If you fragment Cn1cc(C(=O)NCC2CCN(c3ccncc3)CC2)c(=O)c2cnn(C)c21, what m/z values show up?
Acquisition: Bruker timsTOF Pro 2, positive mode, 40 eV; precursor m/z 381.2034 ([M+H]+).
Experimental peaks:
strong (>30%): 190.0615 [C9H8N3O2+] 381.2039 [C20H25N6O2+]
medium (5-30%): 175.1234 [C11H15N2+] 218.1290 [C12H16N3O+]
weak (<5%): 107.0608 [C6H7N2+] 121.0762 [C7H9N2+] 162.0665 [C8H8N3O+] 208.0721
CCS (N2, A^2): 195.3
